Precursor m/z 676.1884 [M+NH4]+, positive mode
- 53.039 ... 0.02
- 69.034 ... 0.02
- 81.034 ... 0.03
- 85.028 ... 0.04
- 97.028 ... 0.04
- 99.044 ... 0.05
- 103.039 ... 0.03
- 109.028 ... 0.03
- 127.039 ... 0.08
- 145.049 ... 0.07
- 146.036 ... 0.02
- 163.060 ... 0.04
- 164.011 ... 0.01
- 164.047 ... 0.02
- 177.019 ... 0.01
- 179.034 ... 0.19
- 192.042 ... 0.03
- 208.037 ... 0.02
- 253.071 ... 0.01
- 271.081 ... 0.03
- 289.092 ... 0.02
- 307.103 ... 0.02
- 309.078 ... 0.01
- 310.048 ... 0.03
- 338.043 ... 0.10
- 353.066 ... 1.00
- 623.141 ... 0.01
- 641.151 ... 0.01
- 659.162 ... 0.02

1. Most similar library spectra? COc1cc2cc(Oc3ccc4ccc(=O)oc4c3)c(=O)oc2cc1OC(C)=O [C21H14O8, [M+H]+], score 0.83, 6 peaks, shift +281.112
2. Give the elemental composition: C31H30O16
3. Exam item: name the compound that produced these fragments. HY-N8128
4. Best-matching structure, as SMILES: COc1cc2cc(Oc3ccc4ccc(=O)oc4c3)c(=O)oc2cc1OC1OC(COC(=O)CC(C)(O)CC(=O)O)C(O)C(O)C1O
5. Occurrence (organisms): Wikstroemia retusa, Wikstroemia canescens and 2 more
6. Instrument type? Orbitrap ID-X
7. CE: NCE 15/20/60 merged
